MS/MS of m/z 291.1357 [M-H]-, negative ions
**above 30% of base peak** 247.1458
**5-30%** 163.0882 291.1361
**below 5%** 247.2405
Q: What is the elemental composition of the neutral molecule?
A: C15H20N2O4
Q: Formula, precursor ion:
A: C15H19N2O4-
Q: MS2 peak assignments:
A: 247.1458 C14H19N2O2-; 163.0882 C9H11N2O-
Q: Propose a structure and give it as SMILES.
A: CCN(CC1CCCO1)C(=O)c1ccc(C(=O)O)c(C)n1
Q: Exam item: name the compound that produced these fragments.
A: 6-{ethyl[(oxolan-2-yl)methyl]carbamoyl}-2-methylpyridine-3-carboxylic acid
Q: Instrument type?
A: Bruker timsTOF Pro 2
Q: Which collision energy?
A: 20 eV
Q: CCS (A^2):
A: 177.1
